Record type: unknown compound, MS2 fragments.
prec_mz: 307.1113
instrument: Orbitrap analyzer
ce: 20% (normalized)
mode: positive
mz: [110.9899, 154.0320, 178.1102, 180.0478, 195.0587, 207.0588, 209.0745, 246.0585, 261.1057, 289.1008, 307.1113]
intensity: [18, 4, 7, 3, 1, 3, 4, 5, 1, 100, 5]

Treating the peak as [M+H]+ leaves a neutral of 307.1113 - 1.0073 = 306.1040 Da.
Note: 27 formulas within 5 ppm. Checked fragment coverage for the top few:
C13H12F2N6O -0.1 ppm, 77%
C7H20ClFN6O2S -0.3 ppm, 85%
C15H18N2O3S +0.7 ppm, 100%
C8H18N8OS2 -1.6 ppm, 83%
Highest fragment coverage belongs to C15H18N2O3S, which deviates by +0.7 ppm and has RDBE 8.
The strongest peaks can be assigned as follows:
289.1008 C15H17N2O2S+, loss of water (H2O)
246.0585 C13H12NO2S+, loss of C2H7NO
209.0745 C10H13N2OS+, loss of C5H6O2
178.1102 C10H14N2O+, loss of C5H5O2S
154.0320 C7H8NOS+, loss of C8H11NO2
110.9899 C5H3OS+, loss of C10H16N2O2
Give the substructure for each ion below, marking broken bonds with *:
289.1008 *C(CN1CCN(C(=O)c2cccs2)CC1)c1ccco1
209.0745 *CN1CCN(C(=O)c2cccs2)CC1
178.1102 *C(CN1CCN(*)CC1)c1ccco1
110.9899 *C(=O)c1cccs1
Our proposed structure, C1CN(CC(O)c2ccco2)CCN1C(=O)c1cccs1, matches the formula C15H18N2O3S.
